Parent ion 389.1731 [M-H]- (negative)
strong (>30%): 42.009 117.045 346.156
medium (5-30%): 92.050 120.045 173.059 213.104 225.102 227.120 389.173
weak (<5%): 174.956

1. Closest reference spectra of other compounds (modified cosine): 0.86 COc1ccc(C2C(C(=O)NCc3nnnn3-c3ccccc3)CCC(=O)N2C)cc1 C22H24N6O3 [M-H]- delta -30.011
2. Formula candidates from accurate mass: C21H22N6O2 (-0.1 ppm), C10H27FN8O5S (-1.4 ppm), C11H28FN6O6P (+3.0 ppm); 54 CHNOPSFCl formulas within 5 ppm
3. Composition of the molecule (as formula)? C21H22N6O2
4. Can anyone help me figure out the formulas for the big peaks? 227.120 C14H15N2O-, 213.104 C13H13N2O-, 120.045 C7H6NO-, 92.050 C6H6N-
5. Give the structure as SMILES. O=C(NCc1nnnn1-c1ccccc1)C1CCCCN1C(=O)c1ccccc1
6. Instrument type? Orbitrap ID-X
7. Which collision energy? stepped or merged NCE 20/30/60
